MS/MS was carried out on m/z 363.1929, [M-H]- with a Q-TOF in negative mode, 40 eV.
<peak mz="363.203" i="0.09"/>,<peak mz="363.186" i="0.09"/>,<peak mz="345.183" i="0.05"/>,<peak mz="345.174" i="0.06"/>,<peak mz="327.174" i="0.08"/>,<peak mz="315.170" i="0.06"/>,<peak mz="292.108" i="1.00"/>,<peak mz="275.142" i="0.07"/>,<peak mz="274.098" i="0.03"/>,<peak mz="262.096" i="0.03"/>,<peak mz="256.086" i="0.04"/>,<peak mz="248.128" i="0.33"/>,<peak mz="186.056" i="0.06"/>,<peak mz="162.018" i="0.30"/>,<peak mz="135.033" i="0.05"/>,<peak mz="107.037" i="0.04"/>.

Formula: C19H28N2O5
Smiles: CC(C)C(NC(=O)CN1CC(O)CC1CO)c1ccc2c(c1)OCCO2
